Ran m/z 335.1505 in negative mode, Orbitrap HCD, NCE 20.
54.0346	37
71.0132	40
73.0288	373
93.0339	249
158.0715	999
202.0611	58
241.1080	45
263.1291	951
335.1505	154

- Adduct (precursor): [M-H]-
- Formula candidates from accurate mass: C11H24N6O4S (-0.6 ppm), C18H24O6 (+1.5 ppm), C19H20N4O2 (-2.5 ppm), C12H25FN6S2 (+3.5 ppm); 22 CHNOPSFCl formulas within 5 ppm
- Which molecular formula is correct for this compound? C19H20N4O2
- Can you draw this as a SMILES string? CC(Oc1ccccc1)C(=O)NCc1cc(-c2ccncc2)nn1C
